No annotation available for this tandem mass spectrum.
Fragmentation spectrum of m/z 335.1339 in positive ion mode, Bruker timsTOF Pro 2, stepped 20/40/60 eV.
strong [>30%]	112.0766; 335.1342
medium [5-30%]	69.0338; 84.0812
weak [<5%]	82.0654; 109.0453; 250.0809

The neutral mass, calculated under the [M+H]+ assumption, is 335.1339 - 1.0073 = 334.1266 Da.
Of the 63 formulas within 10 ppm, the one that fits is C16H19FN4OS (+0.8 ppm, RDBE 9).
Interpretation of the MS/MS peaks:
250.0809 C12H13FN3S+, loss of C4H7NO
112.0766 C6H10NO+, loss of C10H10FN3S
84.0812 C5H10N+, loss of C11H10FN3OS
69.0338 C4H5O+, loss of C12H15FN4S
Fragment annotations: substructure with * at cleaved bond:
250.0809 *CCN(C)c1nnc(Cc2ccc(F)cc2)s1
112.0766 *CCN1CCCC1=O
69.0338 *CCCC(*)=O
What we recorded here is 1-[2-({5-[(4-fluorophenyl)methyl]-1,3,4-thiadiazol-2-yl}(methyl)amino)ethyl]pyrrolidin-2-one, with formula C16H19FN4OS and SMILES CN(CCN1CCCC1=O)c1nnc(Cc2ccc(F)cc2)s1.
